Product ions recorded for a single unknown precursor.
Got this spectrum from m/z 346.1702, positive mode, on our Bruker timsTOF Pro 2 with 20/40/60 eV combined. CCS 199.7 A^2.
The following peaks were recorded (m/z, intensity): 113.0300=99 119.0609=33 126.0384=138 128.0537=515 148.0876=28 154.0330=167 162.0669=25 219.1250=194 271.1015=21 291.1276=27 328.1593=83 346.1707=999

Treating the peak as [M+H]+ leaves a neutral of 346.1702 - 1.0073 = 345.1629 Da.
Taking C17H23N5OS from the 45 candidates at 10 ppm (+1.7 ppm error, RDBE 9).
Formulas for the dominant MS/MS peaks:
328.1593 C17H22N5S+, loss of water (H2O)
219.1250 C11H15N4O+, loss of C6H9NS
154.0330 C7H8NOS+, loss of C10H16N4
128.0537 C6H10NS+, loss of C11H14N4O
126.0384 C6H8NS+, loss of C11H16N4O
119.0609 C7H7N2+, loss of C10H17N3OS
113.0300 C5H7NS+, loss of C12H17N4O
Which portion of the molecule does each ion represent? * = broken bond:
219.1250 *C(=O)Nc1ccc(N2CCN(C)CC2)cn1
154.0330 *C(=O)c1sc(CC)nc1C
128.0537 *c1sc(CC)nc1C
126.0384 *c1sc(CC)nc1C
Result: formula C17H23N5OS, SMILES n1cc(N2CCN(C)CC2)ccc1NC(=O)c1sc(CC)nc1C
